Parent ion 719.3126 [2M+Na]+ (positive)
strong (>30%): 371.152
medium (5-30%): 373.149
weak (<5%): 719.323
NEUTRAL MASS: 348.1620
FORMULA: C17H24N4O2S
PRECURSOR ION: C34H48N8NaO4S2+
INSTRUMENT: Bruker timsTOF Pro 2
COLLISION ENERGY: 20 eV
CCS: 258.1
